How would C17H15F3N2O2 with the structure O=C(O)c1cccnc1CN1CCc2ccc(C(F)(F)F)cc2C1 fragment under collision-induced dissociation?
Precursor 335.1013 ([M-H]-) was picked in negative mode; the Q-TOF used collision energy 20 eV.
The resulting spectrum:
92.0499(552) C6H6N-, 251.0990(76) C16H12FN2-, 271.1050(53) C16H13F2N2-, 291.1112(881) C16H14F3N2-, 335.1006(999) C17H14F3N2O2-
Collision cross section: 190.5
